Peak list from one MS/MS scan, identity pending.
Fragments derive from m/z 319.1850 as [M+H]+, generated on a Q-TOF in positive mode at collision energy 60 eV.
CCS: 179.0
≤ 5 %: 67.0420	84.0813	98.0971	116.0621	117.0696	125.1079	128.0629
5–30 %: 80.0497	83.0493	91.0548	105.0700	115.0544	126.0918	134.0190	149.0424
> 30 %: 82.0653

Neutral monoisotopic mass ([M+H]+): 319.1850 - 1.0073 = 318.1777 Da
Within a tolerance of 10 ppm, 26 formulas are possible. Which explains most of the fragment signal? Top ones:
C18H26N2OS +3.6 ppm, 100%
C10H22N8O4 +4.2 ppm, 93%
C11H23FN8S +8.4 ppm, 85%
Assigned: C18H26N2OS; ppm error +3.6; rings + double bonds 7.
Peak-by-peak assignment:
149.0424 C9H9S+, loss of C9H18N2O
134.0190 C8H6S+, loss of C10H21N2O
126.0918 C7H12NO+, loss of C11H15NS
115.0544 C9H7+, loss of C9H20N2OS
105.0700 C8H9+, loss of C10H18N2OS
91.0548 C7H7+, loss of C11H20N2OS; benzyl/tropylium
83.0493 C5H7O+, loss of C13H20N2S
82.0653 C5H8N+, loss of C13H19NOS
80.0497 C5H6N+, loss of C13H21NOS
Portions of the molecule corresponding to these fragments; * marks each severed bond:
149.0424 *SC(C)C(*)c1ccccc1
126.0918 *C(=O)CC1CCNCC1
115.0544 *C(C)C(*)c1ccccc1
91.0548 *C(*)c1ccccc1
The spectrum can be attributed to 1-(2-methyl-3-phenylthiomorpholin-4-yl)-2-(piperidin-4-yl)ethan-1-one, C18H26N2OS, CC1SCCN(C(=O)CC2CCNCC2)C1c1ccccc1.
